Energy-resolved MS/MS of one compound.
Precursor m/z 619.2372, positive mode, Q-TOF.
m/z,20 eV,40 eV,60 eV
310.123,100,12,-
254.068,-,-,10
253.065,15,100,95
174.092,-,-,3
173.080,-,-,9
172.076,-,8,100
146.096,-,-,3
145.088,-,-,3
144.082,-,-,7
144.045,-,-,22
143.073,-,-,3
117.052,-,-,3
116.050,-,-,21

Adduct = [2M+H]+
Fragments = 172.076 C11H10NO+; 144.045 C9H6NO+; 116.050 C8H6N+
Formula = C14H19N3O3S
Smiles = NS(=O)(=O)N(Cc1ccc(C(=O)NC2CC2)cc1)C1CC1
